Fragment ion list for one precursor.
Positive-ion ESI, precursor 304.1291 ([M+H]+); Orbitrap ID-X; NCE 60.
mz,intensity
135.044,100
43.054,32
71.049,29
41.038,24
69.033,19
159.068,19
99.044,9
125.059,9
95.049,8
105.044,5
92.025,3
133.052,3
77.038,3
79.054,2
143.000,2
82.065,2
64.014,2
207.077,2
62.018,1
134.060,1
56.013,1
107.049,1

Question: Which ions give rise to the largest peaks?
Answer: 71.049 C4H7O+, 43.054 C3H7+, 41.038 C3H5+
Question: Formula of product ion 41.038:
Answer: C3H5+
Question: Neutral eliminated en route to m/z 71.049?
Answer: C11H11N3O3
Question: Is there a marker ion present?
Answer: 77.038 = phenyl
Question: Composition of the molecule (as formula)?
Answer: C15H17N3O4
Question: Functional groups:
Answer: amide, methoxy, benzene ring
Question: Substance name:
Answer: N-{[5-(4-METHOXYPHENYL)-1,2,4-OXADIAZOL-3-YL]METHYL}OXOLANE-3-CARBOXAMIDE
Question: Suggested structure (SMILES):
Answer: COc1ccc(-c2nc(CNC(=O)C3CCOC3)no2)cc1
